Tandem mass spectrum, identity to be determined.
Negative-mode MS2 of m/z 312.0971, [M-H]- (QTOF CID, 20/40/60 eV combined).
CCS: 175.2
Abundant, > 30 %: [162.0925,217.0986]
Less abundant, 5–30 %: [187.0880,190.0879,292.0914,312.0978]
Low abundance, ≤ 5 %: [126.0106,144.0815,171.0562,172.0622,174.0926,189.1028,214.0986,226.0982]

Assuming [M-H]-, subtracting the adduct gives 312.0971 + 1.0073 = 313.1044 Da for the neutral.
formula_candidates=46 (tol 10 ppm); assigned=C14H14F3N3O2; error=+1.8 ppm; rdbe=8
Assign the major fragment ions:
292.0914 C14H12F2N3O2-, loss of hydrogen fluoride (FH)
174.0926 C11H12NO-, loss of C3HF3N2O
162.0925 C10H12NO-, loss of C4HF3N2O
Observed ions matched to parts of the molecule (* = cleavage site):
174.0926 *CNC(=O)c1ccc(C(C)C)cc1
162.0925 *NC(=O)c1ccc(C(C)C)cc1
The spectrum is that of 4-(propan-2-yl)-N-{[3-(trifluoromethyl)-1,2,4-oxadiazol-5-yl]methyl}benzamide, C14H14F3N3O2, SMILES CC(C)c1ccc(C(=O)NCc2nc(C(F)(F)F)no2)cc1.
